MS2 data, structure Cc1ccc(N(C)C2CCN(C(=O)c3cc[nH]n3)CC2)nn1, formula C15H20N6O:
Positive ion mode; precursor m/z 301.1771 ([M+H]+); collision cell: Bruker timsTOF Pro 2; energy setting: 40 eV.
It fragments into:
mz_values = { 84.0824, 95.0248, 124.0517, 124.0879, 136.0884 };
intensity_values = { 344, 999, 106, 402, 47 };
